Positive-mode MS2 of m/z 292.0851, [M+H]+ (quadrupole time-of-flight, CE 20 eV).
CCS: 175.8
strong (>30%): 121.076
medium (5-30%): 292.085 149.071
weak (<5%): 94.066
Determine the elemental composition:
C14H14ClN3O2
Top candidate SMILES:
c12[nH]ncc1CCC(C(=O)Nc1ccc(O)c(Cl)c1)C2
What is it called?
N-(3-chloro-4-hydroxyphenyl)-4,5,6,7-tetrahydro-1H-indazole-6-carboxamide
